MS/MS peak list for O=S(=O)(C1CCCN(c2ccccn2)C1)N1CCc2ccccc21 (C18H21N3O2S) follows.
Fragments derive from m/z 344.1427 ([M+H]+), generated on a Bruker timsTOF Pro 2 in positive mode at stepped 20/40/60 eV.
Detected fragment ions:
strong (>30%): 133.076 [C8H9N2+] 161.108 [C10H13N2+] 225.070 344.143 [C18H22N3O2S+]
medium (5-30%): 78.034 [C5H4N+] 93.058 [C6H7N+] 107.061 [C6H7N2+] 118.064 [C8H8N+] 119.061 [C7H7N2+] 119.073 [C8H9N+] 120.071 [C4H12N2S+] 147.092 [C9H11N2+]
Collision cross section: 174.4
